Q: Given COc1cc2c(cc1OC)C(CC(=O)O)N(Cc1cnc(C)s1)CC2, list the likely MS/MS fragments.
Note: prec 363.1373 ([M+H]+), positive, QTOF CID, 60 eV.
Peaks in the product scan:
112.0222  999 (C5H6NS+) / 70.9960  114 / 192.1025  74 (C11H14NO2+) / 176.0713  37 (C10H10NO2+) / 190.0866  36 (C11H12NO2+) / 177.0784  35 (C10H11NO2+) / 175.0634  31 (C10H9NO2+) / 174.0553  29 (C10H8NO2+) / 146.0608  25 / 100.0223  23 (C4H6NS+) / 148.0760  22 (C9H10NO+)
